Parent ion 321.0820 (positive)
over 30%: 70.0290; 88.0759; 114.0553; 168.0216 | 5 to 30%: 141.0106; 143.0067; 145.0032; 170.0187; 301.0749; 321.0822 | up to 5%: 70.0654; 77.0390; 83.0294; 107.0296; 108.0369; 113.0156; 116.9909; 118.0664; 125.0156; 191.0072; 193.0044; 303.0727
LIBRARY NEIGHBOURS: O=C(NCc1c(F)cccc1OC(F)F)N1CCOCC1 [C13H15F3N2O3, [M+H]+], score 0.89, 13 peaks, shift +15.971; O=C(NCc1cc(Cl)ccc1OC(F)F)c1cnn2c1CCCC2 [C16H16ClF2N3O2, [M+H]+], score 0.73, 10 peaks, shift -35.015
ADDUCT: [M+H]+
NEUTRAL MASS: 320.0739
FORMULA: C13H15ClF2N2O3
DIAGNOSTIC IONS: 77.0390 = phenyl
RDBE: 6
SMILES: O=C(NCc1cc(Cl)ccc1OC(F)F)N1CCOCC1
INSTRUMENT: Bruker timsTOF Pro 2
COLLISION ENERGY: 20/40/60 eV combined
CCS: 169.1
